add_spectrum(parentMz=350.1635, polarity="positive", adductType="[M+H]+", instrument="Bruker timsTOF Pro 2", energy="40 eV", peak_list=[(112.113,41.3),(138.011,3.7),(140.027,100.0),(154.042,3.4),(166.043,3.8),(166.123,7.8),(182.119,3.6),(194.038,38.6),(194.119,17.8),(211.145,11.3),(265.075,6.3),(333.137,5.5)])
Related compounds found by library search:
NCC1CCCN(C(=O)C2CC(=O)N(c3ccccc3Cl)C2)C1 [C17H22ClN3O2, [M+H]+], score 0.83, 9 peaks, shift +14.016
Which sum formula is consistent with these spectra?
C18H24ClN3O2
Composition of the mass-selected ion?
C18H25ClN3O2+
Which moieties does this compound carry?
amide; lactam; primary amine; benzene ring; piperidine; aryl chloride
Which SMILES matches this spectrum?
CC(N)C1CCCN(C(=O)C2CC(=O)N(c3ccccc3Cl)C2)C1
